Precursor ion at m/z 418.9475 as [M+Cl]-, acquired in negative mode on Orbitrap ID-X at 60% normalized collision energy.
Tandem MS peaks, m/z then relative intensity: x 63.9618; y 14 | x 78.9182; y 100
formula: C14H13BrN2O4S
smiles: O=C(Nc1cccc(N2CCCS2(=O)=O)c1)c1ccc(Br)o1
